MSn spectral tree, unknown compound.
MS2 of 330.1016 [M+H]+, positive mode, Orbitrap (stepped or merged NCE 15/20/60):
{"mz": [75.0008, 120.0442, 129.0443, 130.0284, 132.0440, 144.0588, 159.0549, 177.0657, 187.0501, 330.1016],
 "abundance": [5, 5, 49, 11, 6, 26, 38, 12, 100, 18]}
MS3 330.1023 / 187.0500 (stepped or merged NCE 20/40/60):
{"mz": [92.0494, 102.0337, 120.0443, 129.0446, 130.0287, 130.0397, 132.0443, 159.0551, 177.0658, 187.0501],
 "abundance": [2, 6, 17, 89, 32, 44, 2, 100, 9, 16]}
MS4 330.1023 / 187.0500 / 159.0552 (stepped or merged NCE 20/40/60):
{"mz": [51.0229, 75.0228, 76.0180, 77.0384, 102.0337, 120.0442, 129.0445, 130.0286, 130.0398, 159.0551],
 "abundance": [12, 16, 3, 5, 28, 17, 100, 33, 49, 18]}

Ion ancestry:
C15H16N5O2S+, minus C5H9N3S gives C10H7N2O2+, minus CO gives C9H7N2O+
Q: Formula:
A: C15H15N5O2S
Q: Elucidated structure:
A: CCCc1nnc(NC(=O)Cn2cnc3ccccc3c2=O)s1
